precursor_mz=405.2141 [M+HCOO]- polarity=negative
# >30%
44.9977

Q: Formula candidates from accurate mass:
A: C19H28N4O3 (-0.7 ppm), C12H28N10OS (-2.6 ppm), C19H31ClF2N2 (+4.2 ppm); 16 CHNOPSFCl formulas within 5 ppm
Q: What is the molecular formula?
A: C19H28N4O3
Q: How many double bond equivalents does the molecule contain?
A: 8
Q: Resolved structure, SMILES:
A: C(C(C)C)N1CC(C(=O)N2CCN(c3cc(OC)ccn3)CC2)CC1=O
Q: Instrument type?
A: Orbitrap ID-X
Q: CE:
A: 20% (normalized)
